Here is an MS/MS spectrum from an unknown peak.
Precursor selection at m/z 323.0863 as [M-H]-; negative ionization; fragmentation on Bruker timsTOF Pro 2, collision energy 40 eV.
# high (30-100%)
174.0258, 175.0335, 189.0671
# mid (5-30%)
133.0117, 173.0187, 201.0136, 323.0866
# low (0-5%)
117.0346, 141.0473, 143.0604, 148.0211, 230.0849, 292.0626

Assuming [M-H]-, what neutral mass results? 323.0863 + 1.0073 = 324.0936 Da.
Formula: C18H16N2O2S, +1.0 ppm, RDBE 12 (one of 72 candidates at 10 ppm).
MS2 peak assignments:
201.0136 C10H5N2OS-, loss of C8H10O
175.0335 C9H7N2S-, loss of C9H8O2
174.0258 C9H6N2S-, loss of C9H9O2
173.0187 C9H5N2S-, loss of C9H10O2
Bond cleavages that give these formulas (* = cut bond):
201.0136 *C(=O)Nc1nc(-c2ccccc2)cs1
175.0335 *Nc1nc(-c2ccccc2)cs1
174.0258 *Nc1nc(-c2ccccc2)cs1
173.0187 *Nc1nc(-c2ccccc2)cs1
Compound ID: 2-methoxy-2-phenyl-N-(4-phenyl-1,3-thiazol-2-yl)acetamide; molecular formula C18H16N2O2S; SMILES c1(-c2ccccc2)csc(NC(=O)C(OC)c2ccccc2)n1
